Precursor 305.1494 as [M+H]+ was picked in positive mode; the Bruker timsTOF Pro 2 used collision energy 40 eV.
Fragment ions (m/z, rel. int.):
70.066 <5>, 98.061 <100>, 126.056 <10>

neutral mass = 304.1423
formula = C16H20N2O4
precursor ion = C16H21N2O4+
smiles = COC(=O)C(Cc1ccccc1)NC(=O)CN1CCCC1=O
